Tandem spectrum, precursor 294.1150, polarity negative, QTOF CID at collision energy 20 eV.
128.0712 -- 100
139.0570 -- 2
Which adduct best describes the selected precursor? [M-H]-. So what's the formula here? C15H18FNO4. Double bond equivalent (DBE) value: 7. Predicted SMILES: COc1ccc(CC(=O)N2CCCC(C(=O)O)C2)cc1F. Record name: 1-[2-(3-fluoro-4-methoxyphenyl)acetyl]piperidine-3-carboxylic acid.
